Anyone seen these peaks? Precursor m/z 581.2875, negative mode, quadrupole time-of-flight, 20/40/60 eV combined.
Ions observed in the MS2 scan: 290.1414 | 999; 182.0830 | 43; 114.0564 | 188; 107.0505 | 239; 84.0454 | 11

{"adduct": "[2M-H]-", "formula": "C16H21NO4", "smiles": "c1(OCCCC(=O)N2CCC(C(=O)O)C2)cccc(C)c1"}
